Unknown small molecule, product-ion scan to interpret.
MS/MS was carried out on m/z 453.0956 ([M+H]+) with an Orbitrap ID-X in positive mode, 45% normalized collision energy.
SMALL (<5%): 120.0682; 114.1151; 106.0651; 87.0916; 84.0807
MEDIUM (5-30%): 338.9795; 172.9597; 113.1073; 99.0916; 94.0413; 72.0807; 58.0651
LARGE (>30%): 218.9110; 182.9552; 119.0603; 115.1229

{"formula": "C19H25BrN4O2S", "smiles": "CCN1CCN(C(CNS(=O)(=O)c2ccc(Br)cc2)c2cccnc2)CC1"}
